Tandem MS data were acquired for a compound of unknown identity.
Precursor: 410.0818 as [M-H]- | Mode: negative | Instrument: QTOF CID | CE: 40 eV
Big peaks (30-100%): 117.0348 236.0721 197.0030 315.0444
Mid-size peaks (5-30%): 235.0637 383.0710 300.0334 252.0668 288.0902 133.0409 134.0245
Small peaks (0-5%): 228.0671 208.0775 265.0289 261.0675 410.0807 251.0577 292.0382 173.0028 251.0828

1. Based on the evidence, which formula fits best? C20H17N3O5S
2. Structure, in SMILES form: Cc1noc(NS(=O)(=O)c2ccc(NC(=O)c3cc4ccccc4o3)cc2)c1C
